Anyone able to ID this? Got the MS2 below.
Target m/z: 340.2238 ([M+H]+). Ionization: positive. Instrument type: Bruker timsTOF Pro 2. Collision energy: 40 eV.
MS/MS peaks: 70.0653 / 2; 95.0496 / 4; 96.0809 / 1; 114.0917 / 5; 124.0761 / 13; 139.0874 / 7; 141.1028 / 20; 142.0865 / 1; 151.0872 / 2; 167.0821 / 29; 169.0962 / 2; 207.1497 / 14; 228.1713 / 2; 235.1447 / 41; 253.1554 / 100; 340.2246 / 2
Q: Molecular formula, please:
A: C17H29N3O4
Q: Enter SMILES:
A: C(CN1CCCC(NC(=O)C2(O)CCCC2)C1=O)N1CCOCC1
Q: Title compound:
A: 1-hydroxy-N-{1-[2-(morpholin-4-yl)ethyl]-2-oxopiperidin-3-yl}cyclopentane-1-carboxamide
